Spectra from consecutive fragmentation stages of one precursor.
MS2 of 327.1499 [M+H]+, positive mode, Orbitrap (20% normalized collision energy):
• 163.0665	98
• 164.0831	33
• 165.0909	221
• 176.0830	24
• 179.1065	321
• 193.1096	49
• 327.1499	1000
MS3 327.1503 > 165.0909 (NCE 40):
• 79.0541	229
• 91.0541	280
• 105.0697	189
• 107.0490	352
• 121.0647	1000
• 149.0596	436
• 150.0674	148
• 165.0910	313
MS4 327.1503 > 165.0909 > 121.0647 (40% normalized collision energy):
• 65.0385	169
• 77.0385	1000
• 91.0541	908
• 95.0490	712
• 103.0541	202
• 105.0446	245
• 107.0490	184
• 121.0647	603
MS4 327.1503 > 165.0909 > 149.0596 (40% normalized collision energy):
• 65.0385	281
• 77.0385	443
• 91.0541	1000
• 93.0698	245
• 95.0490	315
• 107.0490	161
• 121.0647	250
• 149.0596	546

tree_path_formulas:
C19H20FN2O2+ -(C9H7FN2)-> C10H13O2+ -(C2H4O)-> C8H9O+
C19H20FN2O2+ -(C9H7FN2)-> C10H13O2+ -(CH4)-> C9H9O2+
1. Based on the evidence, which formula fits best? C19H19FN2O2
2. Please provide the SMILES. COc1cc2c(cc1OC)CN(Cc1ccc(C#N)cc1F)CC2
